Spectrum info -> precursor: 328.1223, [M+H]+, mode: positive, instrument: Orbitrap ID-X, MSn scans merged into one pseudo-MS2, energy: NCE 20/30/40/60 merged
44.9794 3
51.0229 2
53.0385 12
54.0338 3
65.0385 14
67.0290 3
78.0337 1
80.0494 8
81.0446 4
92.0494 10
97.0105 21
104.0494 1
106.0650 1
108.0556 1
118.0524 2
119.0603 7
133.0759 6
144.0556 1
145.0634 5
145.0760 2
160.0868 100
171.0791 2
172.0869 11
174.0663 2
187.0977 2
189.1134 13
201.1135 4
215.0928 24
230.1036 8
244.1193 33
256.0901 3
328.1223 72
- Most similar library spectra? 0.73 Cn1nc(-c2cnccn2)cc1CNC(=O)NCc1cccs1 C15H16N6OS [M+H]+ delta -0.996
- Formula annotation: C16H17N5OS
- Fragmentation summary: 244.1193 C12H14N5O+; 215.0928 C11H11N4O+; 189.1134 C10H13N4+; 160.0868 C9H10N3+; 97.0105 C5H5S+
- RDB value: 11
- Structure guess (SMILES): Cc1cc2ncc3c(n2n1)CCN(C(=O)NCc1cccs1)C3
